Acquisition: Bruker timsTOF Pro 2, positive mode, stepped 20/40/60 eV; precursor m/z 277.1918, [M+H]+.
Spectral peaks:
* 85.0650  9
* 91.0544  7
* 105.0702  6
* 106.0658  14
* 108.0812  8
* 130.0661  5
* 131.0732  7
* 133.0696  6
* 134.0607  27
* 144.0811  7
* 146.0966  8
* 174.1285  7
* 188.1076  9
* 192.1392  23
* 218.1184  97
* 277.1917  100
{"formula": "C16H24N2O2", "smiles": "Cc1cc(NC2CCOC2C)ccc1C(=O)NC(C)C"}
